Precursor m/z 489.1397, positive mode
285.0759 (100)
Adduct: [M+H]+
Which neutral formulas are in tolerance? C20H35Cl2O5PS (+0.9 ppm), C24H24O11 (+1.2 ppm), C24H28Cl2F2O4 (-1.7 ppm), C14H21F4N8O5P (+3.2 ppm), C15H22Cl2F4N10 (-3.7 ppm); 224 CHNOPSFCl formulas within 5 ppm
Anyone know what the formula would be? C24H24O11
Total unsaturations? 13
What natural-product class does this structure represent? Shikimates and Phenylpropanoids > Isoflavonoids
Tentative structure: COc1cc2c(=O)c(-c3ccc(O)cc3)coc2cc1OC1OC(COC(C)=O)C(O)C(O)C1O
What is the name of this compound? 6''-O-ACETYLGLYCITIN
Which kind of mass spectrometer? Orbitrap ID-X
Collision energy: 20% (normalized)
